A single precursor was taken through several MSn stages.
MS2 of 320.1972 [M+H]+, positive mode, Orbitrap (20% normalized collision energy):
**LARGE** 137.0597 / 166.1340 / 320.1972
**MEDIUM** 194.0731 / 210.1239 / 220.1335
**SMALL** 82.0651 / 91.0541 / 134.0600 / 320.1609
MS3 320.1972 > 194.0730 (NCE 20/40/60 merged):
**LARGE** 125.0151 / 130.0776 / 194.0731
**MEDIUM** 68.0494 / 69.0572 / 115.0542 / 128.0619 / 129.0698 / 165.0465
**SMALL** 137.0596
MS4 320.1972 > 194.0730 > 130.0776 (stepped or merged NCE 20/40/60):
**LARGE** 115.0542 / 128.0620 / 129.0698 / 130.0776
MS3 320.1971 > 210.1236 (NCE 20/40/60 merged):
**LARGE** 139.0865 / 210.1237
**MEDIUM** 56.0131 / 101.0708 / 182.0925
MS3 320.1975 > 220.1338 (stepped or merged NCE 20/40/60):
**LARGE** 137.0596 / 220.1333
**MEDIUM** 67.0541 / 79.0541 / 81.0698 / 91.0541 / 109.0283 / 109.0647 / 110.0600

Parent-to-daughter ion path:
C17H26N3O3+ -(C7H10O)-> C10H16N3O2+
C17H26N3O3+ -(C4H8N2O)-> C13H18NO2+
What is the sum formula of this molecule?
C17H25N3O3
Proposed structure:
C1CC(N2CCCNC2=O)CCN1C(=O)c1ccoc1CCC
